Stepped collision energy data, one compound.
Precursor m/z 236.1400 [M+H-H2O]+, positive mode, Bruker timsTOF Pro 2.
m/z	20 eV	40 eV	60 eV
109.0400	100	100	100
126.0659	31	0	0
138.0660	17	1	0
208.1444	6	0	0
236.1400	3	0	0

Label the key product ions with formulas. 138.0660 C6H8N3O+, 126.0659 C5H8N3O+, 109.0400 C5H5N2O+. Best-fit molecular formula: C12H19N3O3. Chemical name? 2-ethyl-2-{[(5-methyl-1H-pyrazol-3-yl)formamido]methyl}butanoic acid. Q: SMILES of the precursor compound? CCC(CC)(CNC(=O)c1cc(C)[nH]n1)C(=O)O.
